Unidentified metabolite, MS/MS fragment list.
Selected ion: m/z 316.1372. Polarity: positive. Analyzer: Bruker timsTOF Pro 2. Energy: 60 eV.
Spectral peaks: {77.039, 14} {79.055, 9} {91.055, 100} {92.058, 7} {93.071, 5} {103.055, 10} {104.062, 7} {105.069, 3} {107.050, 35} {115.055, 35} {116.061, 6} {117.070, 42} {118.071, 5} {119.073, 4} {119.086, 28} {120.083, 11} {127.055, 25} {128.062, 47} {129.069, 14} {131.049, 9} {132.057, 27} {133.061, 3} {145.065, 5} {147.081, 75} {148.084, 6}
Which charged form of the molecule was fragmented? [M+H]+
Determine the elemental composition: C18H21NO2S
Structure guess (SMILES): CS(=O)Cc1cccc(NCCc2ccc3c(c2)CCO3)c1
